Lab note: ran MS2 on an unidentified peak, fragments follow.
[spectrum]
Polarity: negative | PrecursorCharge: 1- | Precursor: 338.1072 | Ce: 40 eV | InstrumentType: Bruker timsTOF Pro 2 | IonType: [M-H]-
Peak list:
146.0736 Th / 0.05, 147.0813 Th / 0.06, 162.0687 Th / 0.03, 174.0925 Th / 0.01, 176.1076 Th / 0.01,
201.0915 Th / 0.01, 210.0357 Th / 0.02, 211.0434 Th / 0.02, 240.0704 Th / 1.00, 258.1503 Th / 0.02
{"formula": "C16H21NO5S", "smiles": "CN(C1CC(C(=O)O)C1)S(=O)(=O)c1ccc2c(c1)CC(C)(C)O2", "name": "(1s,3s)-3-(N-methyl-2,2-dimethyl-2,3-dihydro-1-benzofuran-5-sulfonamido)cyclobutane-1-carboxylic acid"}
